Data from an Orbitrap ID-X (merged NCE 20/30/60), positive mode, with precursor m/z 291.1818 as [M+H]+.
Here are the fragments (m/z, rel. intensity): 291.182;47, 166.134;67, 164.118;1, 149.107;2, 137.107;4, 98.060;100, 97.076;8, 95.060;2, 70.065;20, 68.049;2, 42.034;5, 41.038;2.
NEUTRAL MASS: 290.1743
PRECURSOR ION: C15H23N4O2+
FRAGMENTS: 166.134 C9H16N3+; 98.060 C5H8NO+; 70.065 C4H8N+
DIAGNOSTIC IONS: 70.065 = pyrrolinium (proline/pyrrolidine immonium)
FORMULA: C15H22N4O2
RDBE: 7
GROUPS: amide; lactam; piperidine; pyrazole
SMILES: Cc1cc(C2CCCN(C(=O)C3CCC(=O)N3C)C2)n[nH]1
